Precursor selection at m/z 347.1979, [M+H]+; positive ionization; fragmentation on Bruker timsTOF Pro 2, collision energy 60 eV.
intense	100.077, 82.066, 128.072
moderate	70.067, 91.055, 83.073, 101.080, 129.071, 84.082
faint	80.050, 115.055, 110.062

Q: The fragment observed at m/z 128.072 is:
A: C6H10NO2+
Q: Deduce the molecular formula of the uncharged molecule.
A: C19H26N2O4
Q: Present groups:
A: carboxylic acid; amide; tertiary amine; benzene ring; pyrrolidine
Q: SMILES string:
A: O=C(CN1CCCC1C(=O)O)NCC1(c2ccccc2)CCOCC1
Q: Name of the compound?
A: 1-({[(4-phenyloxan-4-yl)methyl]carbamoyl}methyl)pyrrolidine-2-carboxylic acid
